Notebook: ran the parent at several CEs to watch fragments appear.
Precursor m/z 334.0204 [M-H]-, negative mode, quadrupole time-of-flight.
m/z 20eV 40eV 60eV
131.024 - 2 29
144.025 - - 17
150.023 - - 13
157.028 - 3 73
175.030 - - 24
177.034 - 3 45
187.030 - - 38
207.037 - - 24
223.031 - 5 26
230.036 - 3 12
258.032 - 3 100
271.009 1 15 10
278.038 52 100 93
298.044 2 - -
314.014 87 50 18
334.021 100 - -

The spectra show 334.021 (C15H7ClF2N3O2-) as the strongest signal at low energy, with 258.032 (C15H4N3O2-) taking its place at high energy.
Q: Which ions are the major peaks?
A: 314.014 C15H6ClFN3O2-; 278.038 C15H5FN3O2-; 258.032 C15H4N3O2-
Q: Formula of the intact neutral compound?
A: C15H8ClF2N3O2
Q: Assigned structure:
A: O=C(Nc1cc2c(=O)[nH]cnc2cc1F)c1ccc(F)c(Cl)c1
